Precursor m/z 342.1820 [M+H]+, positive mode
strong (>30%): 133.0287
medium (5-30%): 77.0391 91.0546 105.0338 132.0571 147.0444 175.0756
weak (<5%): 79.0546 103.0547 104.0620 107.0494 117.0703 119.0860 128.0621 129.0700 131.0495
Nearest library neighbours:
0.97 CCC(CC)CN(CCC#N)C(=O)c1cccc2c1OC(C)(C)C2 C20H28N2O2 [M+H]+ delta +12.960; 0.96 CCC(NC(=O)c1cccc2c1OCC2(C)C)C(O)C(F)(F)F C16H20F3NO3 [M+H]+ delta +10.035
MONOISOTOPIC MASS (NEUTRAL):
341.1739
Elemental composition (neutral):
C19H23N3O3
Assign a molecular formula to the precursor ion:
C19H24N3O3+
What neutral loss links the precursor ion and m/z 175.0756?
C8H13N3O
Sum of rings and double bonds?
10
Tentative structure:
CCc1nc(C2CCCN2C(=O)c2cccc3c2OC(C)C3C)no1
MS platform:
Bruker timsTOF Pro 2
Which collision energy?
60 eV
